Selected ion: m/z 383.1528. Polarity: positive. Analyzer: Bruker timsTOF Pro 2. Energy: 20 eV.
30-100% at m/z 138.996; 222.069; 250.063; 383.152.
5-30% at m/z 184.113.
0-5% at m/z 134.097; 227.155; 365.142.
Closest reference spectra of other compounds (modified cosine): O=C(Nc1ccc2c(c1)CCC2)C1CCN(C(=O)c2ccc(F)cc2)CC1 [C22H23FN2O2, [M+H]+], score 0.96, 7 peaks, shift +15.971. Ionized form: [M+H]+. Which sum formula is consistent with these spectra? C22H23ClN2O2. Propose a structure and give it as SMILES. O=C(Nc1ccc2c(c1)CCC2)C1CCN(C(=O)c2ccc(Cl)cc2)CC1.
